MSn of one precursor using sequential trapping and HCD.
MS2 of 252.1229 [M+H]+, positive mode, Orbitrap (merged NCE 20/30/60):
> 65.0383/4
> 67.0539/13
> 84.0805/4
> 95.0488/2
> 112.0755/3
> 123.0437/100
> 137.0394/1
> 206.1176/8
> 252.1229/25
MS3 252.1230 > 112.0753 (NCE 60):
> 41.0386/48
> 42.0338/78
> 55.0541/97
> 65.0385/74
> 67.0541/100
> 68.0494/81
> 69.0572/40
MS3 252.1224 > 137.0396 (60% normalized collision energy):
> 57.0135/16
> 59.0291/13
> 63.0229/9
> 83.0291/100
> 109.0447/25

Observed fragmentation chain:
C13H18NO4+ -(C7H8O3)-> C6H10NO+
- State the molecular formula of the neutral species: C13H17NO4
- Give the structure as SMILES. Cc1cc(C)c(C(=O)N2CCC(C)(C(=O)O)C2)o1
